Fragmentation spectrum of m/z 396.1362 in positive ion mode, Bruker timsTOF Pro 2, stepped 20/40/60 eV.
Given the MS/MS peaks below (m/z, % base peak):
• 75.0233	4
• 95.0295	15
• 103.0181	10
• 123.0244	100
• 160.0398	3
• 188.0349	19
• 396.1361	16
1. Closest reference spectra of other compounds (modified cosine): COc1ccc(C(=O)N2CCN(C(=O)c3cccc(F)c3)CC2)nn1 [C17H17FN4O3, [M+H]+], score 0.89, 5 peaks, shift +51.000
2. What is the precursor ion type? [M+H]+
3. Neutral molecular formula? C21H18FN3O4
4. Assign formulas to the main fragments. 160.0398 C9H6NO2+, 123.0244 C7H4FO+, 103.0181 C7H3O+, 95.0295 C6H4F+, 75.0233 C6H3+
5. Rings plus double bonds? 14
6. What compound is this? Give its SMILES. CN1C(=O)c2ccc(C(=O)N3CCN(C(=O)c4ccccc4F)CC3)cc2C1=O
7. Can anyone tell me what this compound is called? 5-[4-(2-fluorobenzoyl)piperazine-1-carbonyl]-2-methyl-2,3-dihydro-1H-isoindole-1,3-dione
